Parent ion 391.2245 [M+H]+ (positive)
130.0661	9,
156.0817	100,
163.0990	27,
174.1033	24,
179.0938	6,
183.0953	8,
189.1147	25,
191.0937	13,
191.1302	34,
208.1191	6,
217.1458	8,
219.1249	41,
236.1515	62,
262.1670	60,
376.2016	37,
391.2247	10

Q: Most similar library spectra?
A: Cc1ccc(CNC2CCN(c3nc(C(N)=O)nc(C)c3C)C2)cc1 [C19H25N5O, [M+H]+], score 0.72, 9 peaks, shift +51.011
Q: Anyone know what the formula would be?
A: C22H26N6O
Q: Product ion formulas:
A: 376.2016 C21H24N6O+, 262.1670 C13H20N5O+, 236.1515 C11H18N5O+, 219.1249 C11H15N4O+, 156.0817 C11H10N+
Q: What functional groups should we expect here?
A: amide; secondary amine; benzene ring; pyridine; pyrrolidine; pyrimidine
Q: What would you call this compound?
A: 4-[(3R)-3-{[1-(isoquinolin-1-yl)ethyl]amino}pyrrolidin-1-yl]-5,6-dimethylpyrimidine-2-carboxamide
Q: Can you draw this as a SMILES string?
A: Cc1nc(C(N)=O)nc(N2CCC(NC(C)c3nccc4ccccc34)C2)c1C
Q: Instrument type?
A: Bruker timsTOF Pro 2
Q: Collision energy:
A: 40 eV
Q: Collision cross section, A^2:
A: 195.7
